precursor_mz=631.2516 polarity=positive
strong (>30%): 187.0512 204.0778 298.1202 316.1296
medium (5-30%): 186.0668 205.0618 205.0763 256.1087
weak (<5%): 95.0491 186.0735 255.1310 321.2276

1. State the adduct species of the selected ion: [2M+H]+
2. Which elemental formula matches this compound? C16H17N3O4
3. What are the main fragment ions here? 316.1296 C16H18N3O4+; 298.1202 C16H16N3O3+; 256.1087 C14H14N3O2+; 204.0778 C10H10N3O2+; 187.0512 C10H7N2O2+; 186.0668 C10H8N3O+; 95.0491 C6H7O+
4. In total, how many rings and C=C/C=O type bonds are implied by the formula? 10
5. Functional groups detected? carboxylic acid; amide; benzene ring; imidazole
6. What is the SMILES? O=C(O)CC1(NC(=O)c2cccc(-n3cc[nH]c3=O)c2)CCC1
7. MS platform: Bruker timsTOF Pro 2
8. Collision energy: 40 eV
9. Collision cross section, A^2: 233.5
